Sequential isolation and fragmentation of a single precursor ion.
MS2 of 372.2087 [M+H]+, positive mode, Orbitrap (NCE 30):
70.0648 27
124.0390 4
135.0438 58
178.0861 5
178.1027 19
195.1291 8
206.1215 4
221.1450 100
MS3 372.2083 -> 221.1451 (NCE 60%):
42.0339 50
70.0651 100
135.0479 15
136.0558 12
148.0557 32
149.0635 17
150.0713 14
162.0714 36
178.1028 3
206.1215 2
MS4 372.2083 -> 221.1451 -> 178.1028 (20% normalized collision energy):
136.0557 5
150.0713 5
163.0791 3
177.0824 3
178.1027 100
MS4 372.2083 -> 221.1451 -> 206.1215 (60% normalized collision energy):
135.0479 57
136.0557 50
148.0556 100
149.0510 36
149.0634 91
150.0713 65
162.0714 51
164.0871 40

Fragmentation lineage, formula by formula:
C21H27FN3O2+ -(C8H9NO2)-> C13H18FN2+ -(C2H5N)-> C11H13FN+
C21H27FN3O2+ -(C8H9NO2)-> C13H18FN2+ -(CH3)-> C12H15FN2+
Formula	C21H26FN3O2
Name	N-{1-[5-fluoro-2-(4-methylpiperazin-1-yl)phenyl]ethyl}-2-methoxybenzamide
Smiles	COc1ccccc1C(=O)NC(C)c1cc(F)ccc1N1CCN(C)CC1
